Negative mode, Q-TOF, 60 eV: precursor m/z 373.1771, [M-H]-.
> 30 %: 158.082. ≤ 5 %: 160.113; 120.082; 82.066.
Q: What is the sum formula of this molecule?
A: C20H26N2O5
Q: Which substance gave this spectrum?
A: 2-{1-[1-(3,4-dimethylphenyl)-2-oxopyrrolidin-3-yl]-N-(oxan-4-yl)formamido}acetic acid
Q: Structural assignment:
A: Cc1ccc(N2CCC(C(=O)N(CC(=O)O)C3CCOCC3)C2=O)cc1C
